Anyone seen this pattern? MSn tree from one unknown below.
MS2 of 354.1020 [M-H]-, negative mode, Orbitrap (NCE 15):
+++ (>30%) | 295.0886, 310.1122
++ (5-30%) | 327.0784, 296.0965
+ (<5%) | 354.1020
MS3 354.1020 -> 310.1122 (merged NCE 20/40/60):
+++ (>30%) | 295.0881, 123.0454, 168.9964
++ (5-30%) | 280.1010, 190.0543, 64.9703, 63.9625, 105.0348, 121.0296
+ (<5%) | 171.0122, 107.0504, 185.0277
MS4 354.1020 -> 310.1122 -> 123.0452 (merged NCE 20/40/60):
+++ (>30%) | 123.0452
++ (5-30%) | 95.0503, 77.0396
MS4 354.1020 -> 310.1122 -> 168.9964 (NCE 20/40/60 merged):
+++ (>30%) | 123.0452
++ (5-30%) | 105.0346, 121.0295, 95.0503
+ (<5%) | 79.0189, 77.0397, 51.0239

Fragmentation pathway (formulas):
C16H20NO6S- -(CO2)-> C15H20NO4S- -(C8H13NO2S)-> C7H7O2-
C16H20NO6S- -(CO2)-> C15H20NO4S- -(C8H15NO)-> C7H5O3S-
formula: C16H21NO6S
smiles: COc1ccc(CC(=O)O)cc1S(=O)(=O)N1CCC2(CCO2)CC1
name: 2-(4-methoxy-3-{1-oxa-7-azaspiro[3.5]nonane-7-sulfonyl}phenyl)acetic acid
